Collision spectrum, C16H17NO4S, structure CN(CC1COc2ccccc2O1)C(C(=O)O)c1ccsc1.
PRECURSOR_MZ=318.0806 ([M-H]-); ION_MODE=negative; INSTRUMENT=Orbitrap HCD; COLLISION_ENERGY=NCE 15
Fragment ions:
318.0809:62[C16H16NO4S-] 274.0908:402[C15H16NO2S-] 109.0291:999[C6H5O2-] 108.0213:119[C6H4O2-]
